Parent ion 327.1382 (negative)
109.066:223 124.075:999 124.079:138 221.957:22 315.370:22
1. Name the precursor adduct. [M+HCOO]-
2. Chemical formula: C14H22N2O2S
3. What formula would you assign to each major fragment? 124.075 C7H10NO-; 109.066 C7H9O-
4. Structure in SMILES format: O=C(NCCc1cccs1)NC1CCCCC1CO
5. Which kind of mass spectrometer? Bruker timsTOF Pro 2
6. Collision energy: 40 eV
7. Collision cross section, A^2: 192.7
